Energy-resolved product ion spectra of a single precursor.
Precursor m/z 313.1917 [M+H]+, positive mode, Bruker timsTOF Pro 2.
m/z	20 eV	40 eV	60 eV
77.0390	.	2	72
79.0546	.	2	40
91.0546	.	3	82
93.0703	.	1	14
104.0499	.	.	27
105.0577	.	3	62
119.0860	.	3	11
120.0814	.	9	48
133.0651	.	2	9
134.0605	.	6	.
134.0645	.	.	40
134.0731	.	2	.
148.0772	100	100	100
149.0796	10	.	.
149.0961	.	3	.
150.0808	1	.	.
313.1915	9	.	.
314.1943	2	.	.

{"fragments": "148.0772 C9H10NO+, 120.0814 C8H10N+, 119.0860 C9H11+, 105.0577 C7H7N+, 104.0499 C7H6N+, 93.0703 C7H9+, 91.0546 C7H7+, 79.0546 C6H7+", "formula": "C19H24N2O2", "smiles": "COc1ccc(C)cc1CCNC(=O)c1ccc(N(C)C)cc1"}
